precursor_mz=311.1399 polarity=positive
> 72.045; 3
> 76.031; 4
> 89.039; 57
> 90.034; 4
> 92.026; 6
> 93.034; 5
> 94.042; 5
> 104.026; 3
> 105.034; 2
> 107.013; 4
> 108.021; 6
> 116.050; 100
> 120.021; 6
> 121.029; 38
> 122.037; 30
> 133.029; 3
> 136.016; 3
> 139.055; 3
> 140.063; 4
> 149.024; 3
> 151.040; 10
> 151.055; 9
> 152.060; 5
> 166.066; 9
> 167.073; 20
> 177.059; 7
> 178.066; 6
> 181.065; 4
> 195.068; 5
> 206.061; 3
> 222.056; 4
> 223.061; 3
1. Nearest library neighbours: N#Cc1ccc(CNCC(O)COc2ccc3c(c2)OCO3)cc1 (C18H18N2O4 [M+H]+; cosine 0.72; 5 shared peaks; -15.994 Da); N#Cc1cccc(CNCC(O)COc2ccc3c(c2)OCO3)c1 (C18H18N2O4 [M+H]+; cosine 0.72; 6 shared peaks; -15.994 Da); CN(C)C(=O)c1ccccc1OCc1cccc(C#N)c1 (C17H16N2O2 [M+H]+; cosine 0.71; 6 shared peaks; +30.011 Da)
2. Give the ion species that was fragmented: [M+H]+
3. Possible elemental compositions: C18H18N2O3 (+2.8 ppm), C14H24ClFO4 (-6.7 ppm), C12H23ClN2O5 (+9.9 ppm); 39 CHNOPSFCl formulas within 10 ppm
4. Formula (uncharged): C18H18N2O3
5. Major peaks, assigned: 151.040 C8H7O3+, 122.037 C7H6O2+, 121.029 C7H5O2+, 116.050 C8H6N+, 89.039 C7H5+
6. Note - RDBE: 11
7. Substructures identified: amide; methoxy; nitrile; benzene ring
8. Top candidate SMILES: COc1cccc(C(=O)N(C)C)c1OCc1ccccc1C#N
9. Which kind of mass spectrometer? Bruker timsTOF Pro 2
10. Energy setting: 60 eV
11. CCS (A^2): 164.8
